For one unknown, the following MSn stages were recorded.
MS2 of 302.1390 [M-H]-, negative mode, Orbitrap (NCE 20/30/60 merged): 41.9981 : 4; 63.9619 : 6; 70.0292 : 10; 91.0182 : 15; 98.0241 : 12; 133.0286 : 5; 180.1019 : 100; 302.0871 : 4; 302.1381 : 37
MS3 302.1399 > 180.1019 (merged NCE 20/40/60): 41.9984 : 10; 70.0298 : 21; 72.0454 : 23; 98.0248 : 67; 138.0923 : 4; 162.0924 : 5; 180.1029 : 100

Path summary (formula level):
C17H20NO4- -(C7H6O2)-> C10H14NO2-
{"formula": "C17H21NO4", "smiles": "CC(O)(CNC(=O)C1CC=CCC1)c1ccc2c(c1)OCO2"}
